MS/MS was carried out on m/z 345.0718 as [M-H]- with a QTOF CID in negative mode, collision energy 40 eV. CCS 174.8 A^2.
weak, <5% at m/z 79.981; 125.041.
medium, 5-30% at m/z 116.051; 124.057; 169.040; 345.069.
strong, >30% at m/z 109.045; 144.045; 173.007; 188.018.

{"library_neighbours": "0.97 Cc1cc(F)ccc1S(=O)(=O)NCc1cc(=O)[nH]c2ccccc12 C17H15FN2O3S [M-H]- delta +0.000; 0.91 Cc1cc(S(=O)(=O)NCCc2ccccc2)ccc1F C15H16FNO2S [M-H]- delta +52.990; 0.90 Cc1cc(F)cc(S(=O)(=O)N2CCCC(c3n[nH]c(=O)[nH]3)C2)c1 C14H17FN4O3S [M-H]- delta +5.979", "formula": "C17H15FN2O3S", "fragments": "173.007 C7H6FO2S-; 144.045 C9H6NO-; 109.045 C7H6F-", "smiles": "Cc1cc(S(=O)(=O)NCc2cc(=O)[nH]c3ccccc23)ccc1F"}
